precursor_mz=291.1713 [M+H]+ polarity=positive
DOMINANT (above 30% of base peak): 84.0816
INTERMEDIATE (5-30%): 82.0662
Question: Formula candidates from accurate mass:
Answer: C15H27ClO3 (-2.9 ppm), C16H22N2O3 (+3.4 ppm), C14H24F2N2S (+4.1 ppm); 16 CHNOPSFCl formulas within 10 ppm
Question: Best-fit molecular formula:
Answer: C16H22N2O3
Question: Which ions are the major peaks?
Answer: 84.0816 C5H10N+, 82.0662 C5H8N+
Question: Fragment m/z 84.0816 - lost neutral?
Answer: C11H13NO3
Question: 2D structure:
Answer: COC(=O)C(Cc1ccccc1)NC(=O)C1CCCN1C
Question: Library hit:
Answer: methyl (2S)-2-{[(2R)-1-methylpyrrolidin-2-yl]formamido}-3-phenylpropanoate
Question: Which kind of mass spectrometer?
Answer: Bruker timsTOF Pro 2
Question: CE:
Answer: 40 eV
Question: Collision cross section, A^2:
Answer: 169.1
